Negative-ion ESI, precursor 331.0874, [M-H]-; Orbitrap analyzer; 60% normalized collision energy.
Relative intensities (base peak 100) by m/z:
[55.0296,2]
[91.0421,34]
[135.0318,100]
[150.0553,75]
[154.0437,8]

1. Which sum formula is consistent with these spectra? C15H16N4O3S
2. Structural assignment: Cn1nc2c(c1NC(=O)Nc1ccc(C(=O)OC)cc1)CSC2
